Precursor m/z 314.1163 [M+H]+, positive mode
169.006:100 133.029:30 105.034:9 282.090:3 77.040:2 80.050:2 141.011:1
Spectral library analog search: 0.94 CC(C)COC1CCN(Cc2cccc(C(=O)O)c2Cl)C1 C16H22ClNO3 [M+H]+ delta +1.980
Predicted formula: C15H20ClNO4
Fragment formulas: 169.006 C8H6ClO2+, 133.029 C8H5O2+, 105.034 C7H5O+
Can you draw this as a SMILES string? COCC1CC(OC)CN1Cc1cccc(C(=O)O)c1Cl
MS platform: Bruker timsTOF Pro 2
CE: 40 eV
CCS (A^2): 166.0
